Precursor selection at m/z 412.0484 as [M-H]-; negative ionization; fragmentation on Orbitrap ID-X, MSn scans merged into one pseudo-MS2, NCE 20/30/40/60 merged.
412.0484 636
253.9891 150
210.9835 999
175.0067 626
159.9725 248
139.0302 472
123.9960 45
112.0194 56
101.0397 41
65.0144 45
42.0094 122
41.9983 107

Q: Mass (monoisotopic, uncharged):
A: 413.0559
Q: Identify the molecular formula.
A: C18H13Cl2N7O
Q: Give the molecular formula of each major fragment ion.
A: 253.9891 C10H6Cl2N3O-; 210.9835 C9H5Cl2N2-; 175.0067 C9H4ClN2-; 139.0302 C9H3N2-; 112.0194 C8H2N-; 65.0144 C3HN2-; 41.9983 CNO-
Q: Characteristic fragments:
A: 41.9983 = cyanate
Q: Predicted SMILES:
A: O=C(NC(c1ccccc1)c1nn[nH]n1)c1ccn(-c2ccc(Cl)cc2Cl)n1
